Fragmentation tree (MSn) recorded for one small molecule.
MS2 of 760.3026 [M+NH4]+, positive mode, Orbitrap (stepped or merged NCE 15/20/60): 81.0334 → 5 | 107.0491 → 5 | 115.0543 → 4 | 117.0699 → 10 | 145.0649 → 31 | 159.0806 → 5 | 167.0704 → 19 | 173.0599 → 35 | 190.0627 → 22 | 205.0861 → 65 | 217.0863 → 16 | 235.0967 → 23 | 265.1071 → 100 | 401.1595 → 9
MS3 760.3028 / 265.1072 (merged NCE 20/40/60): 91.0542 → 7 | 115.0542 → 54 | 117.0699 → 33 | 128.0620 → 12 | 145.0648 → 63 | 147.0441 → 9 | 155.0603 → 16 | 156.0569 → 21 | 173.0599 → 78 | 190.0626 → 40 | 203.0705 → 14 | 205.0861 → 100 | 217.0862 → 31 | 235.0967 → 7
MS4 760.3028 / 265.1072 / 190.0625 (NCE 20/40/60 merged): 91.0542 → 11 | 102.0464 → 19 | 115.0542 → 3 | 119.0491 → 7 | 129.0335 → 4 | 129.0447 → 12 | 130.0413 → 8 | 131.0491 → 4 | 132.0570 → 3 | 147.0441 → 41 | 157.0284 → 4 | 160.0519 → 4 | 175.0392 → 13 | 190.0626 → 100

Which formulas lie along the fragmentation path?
C34H50NO18+, minus C20H33NO13 gives C14H17O5+, minus C3H7O2 gives C11H10O3+
Q: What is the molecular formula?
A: C34H46O18
Q: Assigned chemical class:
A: Lignans, neolignans and related compounds > Lignan glycosides
Q: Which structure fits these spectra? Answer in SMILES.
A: COc1cc(C2OCC3C(c4cc(OC)c(OC5OC(CO)C(O)C(O)C5O)c(OC)c4)OCC23)cc(OC)c1OC1OC(CO)C(O)C(O)C1O
Q: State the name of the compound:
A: Liriodendrin
